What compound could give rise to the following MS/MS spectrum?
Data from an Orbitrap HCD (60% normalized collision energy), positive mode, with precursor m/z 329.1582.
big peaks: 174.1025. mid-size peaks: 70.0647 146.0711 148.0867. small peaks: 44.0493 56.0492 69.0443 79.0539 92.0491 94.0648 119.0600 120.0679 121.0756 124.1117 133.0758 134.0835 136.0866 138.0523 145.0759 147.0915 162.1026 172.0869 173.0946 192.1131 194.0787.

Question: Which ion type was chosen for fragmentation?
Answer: [M+H]+
Question: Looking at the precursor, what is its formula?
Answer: C15H20F3N4O+
Question: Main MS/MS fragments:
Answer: 174.1025 C10H12N3+, 148.0867 C8H10N3+, 70.0647 C4H8N+
Question: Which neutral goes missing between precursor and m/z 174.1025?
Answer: C5H8F3NO
Question: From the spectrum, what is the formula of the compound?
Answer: C15H19F3N4O
Question: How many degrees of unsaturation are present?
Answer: 7
Question: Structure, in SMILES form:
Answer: CN(C(=O)CCC(F)(F)F)C1CN(c2cc3c(nn2)CCC3)C1
